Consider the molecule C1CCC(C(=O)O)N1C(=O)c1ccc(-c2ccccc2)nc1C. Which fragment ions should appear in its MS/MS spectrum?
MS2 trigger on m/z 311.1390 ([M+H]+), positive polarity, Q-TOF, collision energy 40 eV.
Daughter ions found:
• 141.0703 = 11
• 167.0736 = 8 C12H9N+
• 168.0815 = 100 C12H10N+
• 170.0948 = 5 C12H12N+
• 196.0764 = 88 C13H10NO+
• 198.0914 = 15 C13H12NO+
• 214.0868 = 5
• 237.1020 = 3 C15H13N2O+
• 267.1497 = 2 C17H19N2O+
• 283.1444 = 4 C17H19N2O2+
• 311.1392 = 6 C18H19N2O3+
CCS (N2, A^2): 174.7
